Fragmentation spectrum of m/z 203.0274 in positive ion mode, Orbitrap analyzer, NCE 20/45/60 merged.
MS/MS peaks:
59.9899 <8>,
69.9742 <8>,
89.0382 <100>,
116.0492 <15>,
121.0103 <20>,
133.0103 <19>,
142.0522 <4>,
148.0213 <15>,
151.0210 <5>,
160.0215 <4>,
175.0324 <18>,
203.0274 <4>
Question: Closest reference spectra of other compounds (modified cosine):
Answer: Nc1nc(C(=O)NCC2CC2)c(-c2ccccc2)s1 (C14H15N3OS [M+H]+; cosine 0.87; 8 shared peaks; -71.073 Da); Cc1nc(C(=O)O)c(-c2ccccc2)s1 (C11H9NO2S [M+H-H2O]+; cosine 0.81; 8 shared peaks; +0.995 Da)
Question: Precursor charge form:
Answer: [M+H-H2O]+
Question: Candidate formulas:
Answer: C10H8N2O2S (+0.2 ppm), C8H2F2N6 (-1.0 ppm), C9H10ClFO3 (+2.0 ppm), C5H11F2O5P (-2.4 ppm), C8H10FO4P (+2.8 ppm); 10 CHNOPSFCl formulas within 5 ppm
Question: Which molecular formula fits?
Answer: C10H8N2O2S
Question: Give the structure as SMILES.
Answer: c1cccc(-c2sc(N)nc2C(=O)O)c1
